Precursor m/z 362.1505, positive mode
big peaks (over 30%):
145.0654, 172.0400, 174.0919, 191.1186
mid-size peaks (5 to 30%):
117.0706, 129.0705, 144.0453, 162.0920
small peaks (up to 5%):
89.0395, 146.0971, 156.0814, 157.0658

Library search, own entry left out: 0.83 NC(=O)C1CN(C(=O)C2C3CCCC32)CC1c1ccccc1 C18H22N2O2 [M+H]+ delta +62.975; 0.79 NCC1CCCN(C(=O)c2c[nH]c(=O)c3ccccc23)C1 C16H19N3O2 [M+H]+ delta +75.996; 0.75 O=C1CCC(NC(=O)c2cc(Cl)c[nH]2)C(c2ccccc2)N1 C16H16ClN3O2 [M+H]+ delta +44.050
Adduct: [M+H]+
Exact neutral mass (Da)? 361.1426
Which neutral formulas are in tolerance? C21H19N3O3 (+1.6 ppm), C13H24ClN7OS (-5.4 ppm), C13H30Cl2N3O2P (-5.7 ppm), C13H20FN5O6 (+9.6 ppm); 81 CHNOPSFCl formulas within 10 ppm
Assigned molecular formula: C21H19N3O3
Precursor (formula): C21H20N3O3+
Compound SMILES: NC(=O)C1CN(C(=O)c2c[nH]c(=O)c3ccccc23)CC1c1ccccc1
Which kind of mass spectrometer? Bruker timsTOF Pro 2
Collision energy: 40 eV
CCS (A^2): 187.8
